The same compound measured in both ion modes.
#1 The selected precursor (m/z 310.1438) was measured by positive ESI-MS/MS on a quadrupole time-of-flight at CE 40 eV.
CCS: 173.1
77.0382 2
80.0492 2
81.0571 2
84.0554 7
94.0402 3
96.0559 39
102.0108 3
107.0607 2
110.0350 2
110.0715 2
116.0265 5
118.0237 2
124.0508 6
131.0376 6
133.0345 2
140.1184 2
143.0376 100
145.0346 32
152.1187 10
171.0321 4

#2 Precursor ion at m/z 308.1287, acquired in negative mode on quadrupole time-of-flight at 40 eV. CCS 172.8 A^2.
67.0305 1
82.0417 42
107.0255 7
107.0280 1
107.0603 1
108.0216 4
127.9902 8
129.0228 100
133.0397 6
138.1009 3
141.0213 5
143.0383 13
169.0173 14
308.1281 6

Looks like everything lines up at 309.1365 from 310.1438 as [M+H]+, 309.1360 from 308.1287 as [M-H]- neutral.
formula: C14H20ClN5O
fragments: from the [M+H]+ precursor, 152.1187 C8H14N3+, 143.0376 C6H8ClN2+, 131.0376 C5H8ClN2+, 96.0559 C4H6N3+, 84.0554 C3H6N3+
smiles: CCCCn1nccc1NC(=O)Cn1nc(C)c(Cl)c1C
